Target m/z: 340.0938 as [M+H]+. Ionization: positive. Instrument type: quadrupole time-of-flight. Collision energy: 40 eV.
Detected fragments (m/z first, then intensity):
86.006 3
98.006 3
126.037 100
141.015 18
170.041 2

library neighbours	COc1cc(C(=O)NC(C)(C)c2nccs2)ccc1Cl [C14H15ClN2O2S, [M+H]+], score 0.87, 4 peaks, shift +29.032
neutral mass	339.0853
formula	C15H15F2N3O2S
smiles	c1cnc(C(C)(C)NC(=O)CNC(=O)c2ccc(F)c(F)c2)s1
